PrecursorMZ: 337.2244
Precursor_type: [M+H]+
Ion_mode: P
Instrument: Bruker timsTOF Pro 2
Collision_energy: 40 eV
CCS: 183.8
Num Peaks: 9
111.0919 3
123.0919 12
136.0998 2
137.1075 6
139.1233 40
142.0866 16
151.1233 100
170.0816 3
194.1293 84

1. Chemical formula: C17H28N4O3
2. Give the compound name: methyl 1-{[(3,5-diethyl-1-methyl-1H-pyrazol-4-yl)methyl]carbamoyl}piperidine-3-carboxylate
3. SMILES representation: CCc1nn(C)c(CC)c1CNC(=O)N1CCCC(C(=O)OC)C1
